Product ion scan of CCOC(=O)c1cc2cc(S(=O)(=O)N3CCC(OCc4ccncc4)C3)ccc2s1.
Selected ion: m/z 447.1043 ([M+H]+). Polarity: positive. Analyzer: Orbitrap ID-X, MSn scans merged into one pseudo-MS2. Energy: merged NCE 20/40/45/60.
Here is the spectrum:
65.0385; 0.46 C5H5+ | 80.0494; 1.00 C5H6N+ | 89.0386; 0.83 | 92.0494; 0.50 C6H6N+ | 93.0573; 0.60 C6H7N+ | 108.0444; 0.85 C6H6NO+ | 109.0522; 0.86 C6H7NO+ | 110.0600; 0.51 C6H8NO+ | 121.0106; 0.70 | 133.0107; 0.52 C8H5S+ | 149.0056; 0.88 C8H5OS+ | 151.0212; 0.52 C8H7OS+
